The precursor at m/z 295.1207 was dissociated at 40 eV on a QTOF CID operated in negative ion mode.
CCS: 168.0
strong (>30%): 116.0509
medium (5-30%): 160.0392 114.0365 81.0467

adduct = [M-H]-
candidate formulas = C16H16N4O2 (+2.2 ppm), C8H20N6O4S (+4.4 ppm), C15H20O6 (+6.7 ppm); 28 CHNOPSFCl formulas within 10 ppm
formula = C16H16N4O2
fragments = 160.0392 C9H6NO2-; 116.0509 C8H6N-; 114.0365 C8H4N-; 81.0467 C4H5N2-
groups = ester; benzene ring; indole
smiles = Cc1nnc(COC(=O)c2cccc3cc[nH]c23)n1C1CC1
name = (4-cyclopropyl-5-methyl-4H-1,2,4-triazol-3-yl)methyl 1H-indole-7-carboxylate
